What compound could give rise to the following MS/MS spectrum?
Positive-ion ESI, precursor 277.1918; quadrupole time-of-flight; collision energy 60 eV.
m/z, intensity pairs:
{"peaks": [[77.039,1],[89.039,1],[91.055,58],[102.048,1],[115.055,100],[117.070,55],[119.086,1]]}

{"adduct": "[M+H]+", "formula": "C16H24N2O2", "name": "1-{4-[(3,4-dihydro-1H-2-benzopyran-5-yl)methyl]-1,4-oxazepan-2-yl}methanamine", "smiles": "NCC1CN(Cc2cccc3c2CCOC3)CCCO1"}
